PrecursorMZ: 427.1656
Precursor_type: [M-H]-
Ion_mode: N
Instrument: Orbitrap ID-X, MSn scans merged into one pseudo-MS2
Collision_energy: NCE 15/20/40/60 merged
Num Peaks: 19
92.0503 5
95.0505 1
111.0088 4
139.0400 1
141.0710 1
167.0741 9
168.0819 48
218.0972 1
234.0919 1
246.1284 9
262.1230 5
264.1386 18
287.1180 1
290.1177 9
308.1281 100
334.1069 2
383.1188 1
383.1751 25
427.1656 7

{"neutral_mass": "428.1736", "formula": "C26H24N2O4", "fragments": "383.1751 C25H23N2O2-, 308.1281 C19H18NO3-, 264.1386 C18H18NO-, 168.0819 C12H10N-, 167.0741 C12H9N-", "neutral_losses": "CO2 (carbon dioxide) to 383.1751", "class": "Organic oxygen compounds > Organooxygen compounds > Carbonyl compounds", "smiles": "O=C(Nc1ccccc1)Nc1ccc(-c2ccc(C(=O)C3CCCC3C(=O)O)cc2)cc1"}
